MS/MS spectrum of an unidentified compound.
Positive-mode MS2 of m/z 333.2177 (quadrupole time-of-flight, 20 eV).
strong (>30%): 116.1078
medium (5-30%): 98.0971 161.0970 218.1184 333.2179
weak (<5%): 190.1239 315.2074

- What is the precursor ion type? [M+H]+
- Ion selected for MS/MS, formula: C19H29N2O3+
- Which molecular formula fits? C19H28N2O3
- Which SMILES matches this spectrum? CC(C)(C)c1ccc(C(=O)NCC(=O)N2CCCC(O)CC2)cc1
